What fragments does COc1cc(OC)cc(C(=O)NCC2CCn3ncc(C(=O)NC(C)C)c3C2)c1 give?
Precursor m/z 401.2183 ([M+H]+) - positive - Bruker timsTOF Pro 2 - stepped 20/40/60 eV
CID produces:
{(122.037, 4) [C5H4N3O+] (137.061, 6) [C8H9O2+] (161.072, 23) [C9H9N2O+] (165.055, 11) [C9H9O3+] (296.109, 5) (298.156, 4) [C17H20N3O2+] (308.104, 5) [C17H14N3O3+] (309.112, 8) (324.135, 33) [C18H18N3O3+] (325.132, 8) [C17H17N4O3+] (342.146, 100) [C18H20N3O4+] (401.220, 18) [C21H29N4O4+]}
Ion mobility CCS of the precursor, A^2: 199.1
